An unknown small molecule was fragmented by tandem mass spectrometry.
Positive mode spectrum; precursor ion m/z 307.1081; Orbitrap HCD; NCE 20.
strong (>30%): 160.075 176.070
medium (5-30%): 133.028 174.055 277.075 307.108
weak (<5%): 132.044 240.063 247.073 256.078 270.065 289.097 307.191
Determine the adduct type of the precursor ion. [M+H-H2O]+. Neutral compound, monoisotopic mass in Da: 324.1110. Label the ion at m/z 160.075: C10H10NO+. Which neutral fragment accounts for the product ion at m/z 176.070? C8H5NO. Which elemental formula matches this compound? C18H16N2O4. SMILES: O=C1c2ccccc2C(O)N1CCN1C(=O)c2ccccc2C1O.
